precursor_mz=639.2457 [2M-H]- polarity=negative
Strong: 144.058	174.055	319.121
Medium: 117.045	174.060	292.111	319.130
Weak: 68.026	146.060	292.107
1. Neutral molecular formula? C18H16N4O2
2. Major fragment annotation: 319.121 C18H15N4O2-, 174.055 C10H8NO2-, 144.058 C8H6N3-
3. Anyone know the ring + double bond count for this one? 13
4. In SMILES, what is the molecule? c1(O)cccc2c1N(C(=O)c1ccc(-n3cnnc3)cc1)CCC2
5. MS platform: Bruker timsTOF Pro 2
6. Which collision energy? 60 eV
7. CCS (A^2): 241.9
